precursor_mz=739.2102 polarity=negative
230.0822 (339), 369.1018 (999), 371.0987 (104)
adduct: [2M-H]-
formula: C20H19ClN2O3
fragments: 369.1018 C20H18ClN2O3-, 230.0822 C13H12NO3-
smiles: O=C(C1CC(=O)N(c2ccccc2Cl)C1)N1CCc2c(O)cccc2C1
instrument: Bruker timsTOF Pro 2
collision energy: 40 eV
ccs: 260.6
